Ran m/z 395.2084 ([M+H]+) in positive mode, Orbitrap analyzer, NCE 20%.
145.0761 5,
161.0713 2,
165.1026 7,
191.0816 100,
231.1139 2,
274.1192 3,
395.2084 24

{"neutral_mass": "394.2005", "formula": "C22H26N4O3", "smiles": "Cc1ccc(N2CCCC(NC(=O)c3cccnc3N3CCOCC3)C2=O)cc1"}
